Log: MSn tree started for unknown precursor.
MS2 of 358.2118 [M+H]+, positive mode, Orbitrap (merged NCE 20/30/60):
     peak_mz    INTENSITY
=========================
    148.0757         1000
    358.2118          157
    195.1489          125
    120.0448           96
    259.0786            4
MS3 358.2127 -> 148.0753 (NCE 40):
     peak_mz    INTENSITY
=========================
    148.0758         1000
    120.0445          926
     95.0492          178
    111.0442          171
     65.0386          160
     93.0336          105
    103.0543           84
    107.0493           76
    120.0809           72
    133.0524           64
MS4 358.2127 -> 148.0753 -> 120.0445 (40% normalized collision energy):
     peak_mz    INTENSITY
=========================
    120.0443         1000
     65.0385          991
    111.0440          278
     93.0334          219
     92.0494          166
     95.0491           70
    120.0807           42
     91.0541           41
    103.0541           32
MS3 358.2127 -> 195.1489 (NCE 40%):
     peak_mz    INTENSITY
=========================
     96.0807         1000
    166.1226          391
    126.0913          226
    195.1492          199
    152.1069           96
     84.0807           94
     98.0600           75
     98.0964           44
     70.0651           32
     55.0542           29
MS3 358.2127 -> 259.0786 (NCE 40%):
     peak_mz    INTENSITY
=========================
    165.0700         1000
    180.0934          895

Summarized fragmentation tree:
C20H28N3O3+ -(C11H18N2O2)-> C9H10NO+ -(C2H4)-> C7H6NO+
C20H28N3O3+ -(C9H9NO2)-> C11H19N2O+
FORMULA: C20H27N3O3
SMILES: O=C(CN1CCOc2ccccc21)N1CCC(C(=O)N2CCCC2)CC1
